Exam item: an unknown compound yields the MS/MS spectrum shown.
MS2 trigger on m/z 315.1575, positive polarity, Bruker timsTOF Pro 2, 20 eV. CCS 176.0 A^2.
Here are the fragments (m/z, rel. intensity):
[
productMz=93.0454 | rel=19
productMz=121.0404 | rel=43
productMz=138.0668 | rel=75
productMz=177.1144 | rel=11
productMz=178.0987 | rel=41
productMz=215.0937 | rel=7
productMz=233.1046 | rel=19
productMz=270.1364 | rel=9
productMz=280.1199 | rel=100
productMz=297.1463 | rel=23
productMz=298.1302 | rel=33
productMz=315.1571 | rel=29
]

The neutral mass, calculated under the [M+H]+ assumption, is 315.1575 - 1.0073 = 314.1502 Da.
Formula: C15H18N6O2, +3.5 ppm, RDBE 10 (one of 38 candidates at 10 ppm).
Candidate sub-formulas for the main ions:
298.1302 C15H16N5O2+, loss of ammonia (H3N)
280.1199 C15H14N5O+, loss of H5NO
178.0987 C9H12N3O+, loss of C6H7N3O
138.0668 C6H8N3O+, loss of C9H11N3O
121.0404 C6H5N2O+, loss of C9H14N4O
Candidate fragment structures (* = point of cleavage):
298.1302 *c1cccc(C(=O)NC2CCC(=O)NC2c2ccnn2C)n1
178.0987 *C1CCC(=O)NC1c1ccnn1C
138.0668 *NC(=O)c1cccc(N)n1
121.0404 *C(=O)c1cccc(N)n1
Identification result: 6-amino-N-[(2R,3R)-2-(1-methyl-1H-pyrazol-5-yl)-6-oxopiperidin-3-yl]pyridine-2-carboxamide (C15H18N6O2) with SMILES Cn1nccc1C1NC(=O)CCC1NC(=O)c1cccc(N)n1.
Stereochemistry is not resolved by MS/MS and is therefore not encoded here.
